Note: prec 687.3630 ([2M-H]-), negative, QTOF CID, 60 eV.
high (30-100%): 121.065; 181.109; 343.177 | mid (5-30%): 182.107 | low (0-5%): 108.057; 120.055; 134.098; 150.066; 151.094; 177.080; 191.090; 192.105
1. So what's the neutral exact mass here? 344.1848
2. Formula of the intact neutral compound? C18H24N4O3
3. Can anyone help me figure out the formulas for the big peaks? 343.177 C18H23N4O3-, 177.080 C8H9N4O-, 134.098 C9H12N-, 121.065 C8H9O-, 108.057 C5H6N3-
4. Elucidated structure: Cc1cccc(C)c1OCC(=O)N(C)CC1OCCC1c1ncn[nH]1
